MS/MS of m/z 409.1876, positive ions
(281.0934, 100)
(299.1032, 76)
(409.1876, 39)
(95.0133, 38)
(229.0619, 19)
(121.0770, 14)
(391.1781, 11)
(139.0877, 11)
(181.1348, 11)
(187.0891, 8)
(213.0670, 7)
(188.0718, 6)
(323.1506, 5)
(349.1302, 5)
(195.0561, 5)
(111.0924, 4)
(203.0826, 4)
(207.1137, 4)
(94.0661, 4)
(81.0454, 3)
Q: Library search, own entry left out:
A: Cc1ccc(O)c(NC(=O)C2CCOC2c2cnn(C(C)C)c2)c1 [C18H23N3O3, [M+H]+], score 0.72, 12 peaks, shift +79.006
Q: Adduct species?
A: [M+H]+
Q: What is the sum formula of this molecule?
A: C22H24N4O4
Q: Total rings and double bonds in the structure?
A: 13
Q: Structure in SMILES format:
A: CC(C)n1cc(C2OCCC2C(=O)Nc2cccc(NC(=O)c3ccoc3)c2)cn1
Q: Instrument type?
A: Bruker timsTOF Pro 2
Q: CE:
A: 20/40/60 eV combined
Q: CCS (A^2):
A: 195.0
